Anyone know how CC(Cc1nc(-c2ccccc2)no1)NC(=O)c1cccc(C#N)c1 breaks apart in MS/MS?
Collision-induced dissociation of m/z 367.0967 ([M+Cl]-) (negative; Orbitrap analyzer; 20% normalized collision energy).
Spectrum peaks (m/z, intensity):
331.1197 22 C19H15N4O2-
159.0556 57 C9H7N2O-
145.0401 100 C8H5N2O-
